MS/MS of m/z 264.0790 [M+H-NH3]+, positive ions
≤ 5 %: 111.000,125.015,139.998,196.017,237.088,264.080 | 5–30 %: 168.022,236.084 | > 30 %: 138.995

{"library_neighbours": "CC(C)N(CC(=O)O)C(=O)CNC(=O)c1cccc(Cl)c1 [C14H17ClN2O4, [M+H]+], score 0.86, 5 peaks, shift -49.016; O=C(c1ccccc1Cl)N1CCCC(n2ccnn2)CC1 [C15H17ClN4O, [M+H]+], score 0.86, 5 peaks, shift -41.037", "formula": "C14H17ClN2O2", "groups": "amide; benzene ring; aryl chloride", "smiles": "NC(=O)CN(C(=O)c1cccc(Cl)c1)C1CCCC1", "name": "2-[1-(3-chlorophenyl)-N-cyclopentylformamido]acetamide", "instrument": "Bruker timsTOF Pro 2", "collision_energy": "20 eV", "ccs": "157.8"}
